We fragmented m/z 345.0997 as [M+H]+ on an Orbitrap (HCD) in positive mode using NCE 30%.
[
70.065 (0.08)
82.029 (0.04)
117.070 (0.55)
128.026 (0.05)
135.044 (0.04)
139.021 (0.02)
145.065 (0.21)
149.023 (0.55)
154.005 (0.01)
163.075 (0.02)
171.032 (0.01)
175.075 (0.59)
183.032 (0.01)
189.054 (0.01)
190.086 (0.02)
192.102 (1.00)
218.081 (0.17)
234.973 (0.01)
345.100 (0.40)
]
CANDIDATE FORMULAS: C8H15ClF2N8O3 (+0.2 ppm), C18H17ClN2O3 (-1.0 ppm), C13H18Cl2N6O (+1.5 ppm), C16H21FO3S2 (+2.4 ppm), C10H14FN8O3P (+4.0 ppm); 46 CHNOPSFCl formulas within 5 ppm
FORMULA: C18H17ClN2O3
PRECURSOR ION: C18H18ClN2O3+
RDBE: 11
SMILES: O=C(Nc1ccccc1Cl)N1CCC(c2ccc3c(c2)OCO3)C1
